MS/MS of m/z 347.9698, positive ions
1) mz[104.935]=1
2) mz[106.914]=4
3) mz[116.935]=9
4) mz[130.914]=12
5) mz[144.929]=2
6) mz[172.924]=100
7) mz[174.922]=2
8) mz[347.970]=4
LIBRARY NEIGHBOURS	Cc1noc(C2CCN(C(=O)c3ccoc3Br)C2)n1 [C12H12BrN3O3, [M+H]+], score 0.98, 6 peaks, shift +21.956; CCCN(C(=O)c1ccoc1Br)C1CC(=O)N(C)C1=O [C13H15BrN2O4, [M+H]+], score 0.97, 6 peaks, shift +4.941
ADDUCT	[M+H]+
FORMULA	C15H10BrNO2S
SMILES	O=C(Nc1ccccc1-c1cccs1)c1ccoc1Br
INSTRUMENT	Bruker timsTOF Pro 2
COLLISION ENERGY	stepped 20/40/60 eV
CCS	161.6
